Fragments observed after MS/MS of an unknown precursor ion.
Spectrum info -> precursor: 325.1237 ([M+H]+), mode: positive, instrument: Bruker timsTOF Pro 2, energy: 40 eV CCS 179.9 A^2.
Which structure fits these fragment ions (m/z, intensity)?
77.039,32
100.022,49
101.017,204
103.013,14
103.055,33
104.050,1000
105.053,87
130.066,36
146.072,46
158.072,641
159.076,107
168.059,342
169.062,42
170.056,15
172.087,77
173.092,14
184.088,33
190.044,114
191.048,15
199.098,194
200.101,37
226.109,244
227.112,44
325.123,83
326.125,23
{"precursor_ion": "C16H17N6S+", "diagnostic_ions": "77.039 = phenyl", "formula": "C16H16N6S", "rdbe": "12", "smiles": "c1ccc(-c2nnc3n2CCN(c2nc(C4CC4)ns2)C3)cc1"}
